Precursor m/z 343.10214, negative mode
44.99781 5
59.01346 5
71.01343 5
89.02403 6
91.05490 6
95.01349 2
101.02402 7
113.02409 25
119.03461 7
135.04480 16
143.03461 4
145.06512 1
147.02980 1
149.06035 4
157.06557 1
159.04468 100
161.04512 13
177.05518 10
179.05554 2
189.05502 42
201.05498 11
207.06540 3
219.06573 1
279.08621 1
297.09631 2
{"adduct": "[M+HCOO]-", "neutral_mass": "298.1053", "formula": "C14H18O7", "diagnostic_ions": "113.02409 = hexuronic-acid or hexose ring fragment", "rdbe": "6", "class": "Carbohydrates and carbohydrate conjugates", "smiles": "O=C(Cc1ccccc1)OC1C(O)OC(CO)C(O)C1O", "instrument": "Orbitrap ID-X", "collision_energy": "NCE 15"}
